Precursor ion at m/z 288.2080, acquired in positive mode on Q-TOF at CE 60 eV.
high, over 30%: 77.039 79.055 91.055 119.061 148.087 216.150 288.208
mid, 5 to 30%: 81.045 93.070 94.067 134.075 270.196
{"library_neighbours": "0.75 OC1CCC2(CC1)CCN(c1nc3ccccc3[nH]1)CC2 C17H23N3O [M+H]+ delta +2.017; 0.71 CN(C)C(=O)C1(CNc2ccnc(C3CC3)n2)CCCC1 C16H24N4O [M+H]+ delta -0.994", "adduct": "[M+H]+", "candidate_formulas": "C17H25N3O (+3.3 ppm), C7H23F2N9O (+4.7 ppm), C10H22FN9 (+8.7 ppm); 8 CHNOPSFCl formulas within 10 ppm", "formula": "C17H25N3O", "neutral_losses": "H2O (water) to 270.196", "groups": "alcohol; piperidine; pyrimidine", "smiles": "OC1CCC2(CC1)CCN(c1ccnc(C3CC3)n1)CC2", "name": "3-(2-cyclopropylpyrimidin-4-yl)-3-azaspiro[5.5]undecan-9-ol"}
